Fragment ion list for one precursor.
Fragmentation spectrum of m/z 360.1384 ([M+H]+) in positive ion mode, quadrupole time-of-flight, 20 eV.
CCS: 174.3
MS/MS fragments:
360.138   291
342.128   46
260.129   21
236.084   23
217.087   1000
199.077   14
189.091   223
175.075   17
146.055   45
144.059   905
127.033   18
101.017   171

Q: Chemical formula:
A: C18H21N3O3S
Q: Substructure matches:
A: amide; methoxy; benzene ring
Q: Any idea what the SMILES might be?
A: C1CC2(CC2C(=O)NC(C)c2nnc(C)s2)c2cc(OC)ccc2O1
